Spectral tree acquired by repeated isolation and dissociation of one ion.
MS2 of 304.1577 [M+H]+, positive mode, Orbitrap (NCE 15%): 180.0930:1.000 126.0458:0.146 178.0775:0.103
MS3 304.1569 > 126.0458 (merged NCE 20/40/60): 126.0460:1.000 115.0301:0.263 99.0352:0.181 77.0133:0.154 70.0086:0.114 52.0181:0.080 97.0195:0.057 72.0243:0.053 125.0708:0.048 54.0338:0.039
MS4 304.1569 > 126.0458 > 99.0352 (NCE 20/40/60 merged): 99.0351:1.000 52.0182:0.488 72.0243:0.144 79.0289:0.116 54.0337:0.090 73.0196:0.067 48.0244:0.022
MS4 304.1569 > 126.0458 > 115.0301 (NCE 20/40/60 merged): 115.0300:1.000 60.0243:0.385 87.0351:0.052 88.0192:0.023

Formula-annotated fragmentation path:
C15H19FN5O+ -(C10H14N2O)-> C5H5FN3+ -(CHN)-> C4H4FN2+
formula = C15H18FN5O
smiles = CCc1cnc(OC2CCN(c3ncc(F)cn3)CC2)nc1
